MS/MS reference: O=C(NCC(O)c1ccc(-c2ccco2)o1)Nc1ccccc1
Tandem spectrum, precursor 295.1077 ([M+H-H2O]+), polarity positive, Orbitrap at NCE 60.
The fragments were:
[
(80.0491, 14.5) C5H6N+
(81.0331, 8.2) C5H5O+
(94.0284, 11.1) C5H4NO+
(95.0124, 10.4) C5H3O2+
(103.0539, 21.9) C8H7+
(120.0805, 6.0)
(130.0649, 100.0) C9H8N+
(131.0489, 7.2) C9H7O+
]
